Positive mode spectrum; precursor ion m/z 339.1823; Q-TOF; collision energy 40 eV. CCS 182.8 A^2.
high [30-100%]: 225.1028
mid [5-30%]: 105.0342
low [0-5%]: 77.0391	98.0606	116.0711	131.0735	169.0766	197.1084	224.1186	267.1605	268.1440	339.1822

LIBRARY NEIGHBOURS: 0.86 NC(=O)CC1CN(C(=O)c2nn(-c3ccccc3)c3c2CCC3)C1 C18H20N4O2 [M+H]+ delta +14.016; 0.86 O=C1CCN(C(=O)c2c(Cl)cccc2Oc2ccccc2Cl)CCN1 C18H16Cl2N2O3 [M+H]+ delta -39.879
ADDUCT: [M+H]+
FORMULA: C19H22N4O2
PRECURSOR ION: C19H23N4O2+
SMILES: Cc1ccc(-n2nc(C(=O)N3CCNC(=O)CC3)c3c2CCC3)cc1
